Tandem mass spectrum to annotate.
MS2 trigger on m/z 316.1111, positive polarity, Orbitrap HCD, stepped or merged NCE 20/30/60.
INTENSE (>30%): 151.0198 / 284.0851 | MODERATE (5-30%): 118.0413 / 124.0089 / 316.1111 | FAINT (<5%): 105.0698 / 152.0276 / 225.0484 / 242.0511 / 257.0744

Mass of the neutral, [M+H]+ basis: 316.1111 - 1.0073 = 315.1038 Da
Within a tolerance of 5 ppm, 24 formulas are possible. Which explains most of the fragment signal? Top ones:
C15H19ClFNO3 +0.2 ppm, 98%
C16H17N3O2S -1.0 ppm, 100%
C10H16F3N3O5 -1.2 ppm, 91%
C8H19ClFN7OS -1.9 ppm, 95%
The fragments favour C16H17N3O2S (-1.0 ppm; RDBE 10).
Assign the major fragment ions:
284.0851 C15H14N3OS+, loss of methanol (CH4O)
152.0276 C6H6N3S+, loss of C10H12O2
151.0198 C6H5N3S+, loss of C10H13O2
118.0413 C8H6O+, loss of C8H12N3OS
Identity: N-[2-Methoxy-2-(2-methoxyphenyl)ethyl]thieno[3,2-d]pyrimidin-4-amine, C16H17N3O2S, structure c1cccc(C(CNc2ncnc3ccsc23)OC)c1OC.
